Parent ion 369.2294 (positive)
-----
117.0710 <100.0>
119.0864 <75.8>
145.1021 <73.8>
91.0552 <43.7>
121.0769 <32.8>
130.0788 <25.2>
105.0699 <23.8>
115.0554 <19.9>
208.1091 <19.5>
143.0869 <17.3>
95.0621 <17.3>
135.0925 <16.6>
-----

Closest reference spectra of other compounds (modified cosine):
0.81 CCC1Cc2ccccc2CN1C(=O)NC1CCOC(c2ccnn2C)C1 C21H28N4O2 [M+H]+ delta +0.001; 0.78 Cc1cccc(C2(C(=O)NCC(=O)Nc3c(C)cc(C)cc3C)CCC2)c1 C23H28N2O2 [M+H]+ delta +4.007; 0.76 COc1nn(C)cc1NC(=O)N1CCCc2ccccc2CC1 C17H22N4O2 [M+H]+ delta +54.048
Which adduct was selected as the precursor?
[M+H]+
Which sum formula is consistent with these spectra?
C21H28N4O2
Ion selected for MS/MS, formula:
C21H29N4O2+
Major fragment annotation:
145.1021 C11H13+, 121.0769 C7H9N2+, 119.0864 C9H11+, 117.0710 C9H9+, 91.0552 C7H7+
Class-specific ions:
91.0552 = benzyl/tropylium
Which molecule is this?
N-[2-(1-methyl-1H-pyrazol-5-yl)oxan-4-yl]-1,2,3,4,5,6-hexahydro-3-benzazocine-3-carboxamide
What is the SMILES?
Cn1nccc1C1CC(NC(=O)N2CCCc3ccccc3CC2)CCO1
Instrument:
Bruker timsTOF Pro 2
Which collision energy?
60 eV
Collision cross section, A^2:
187.7
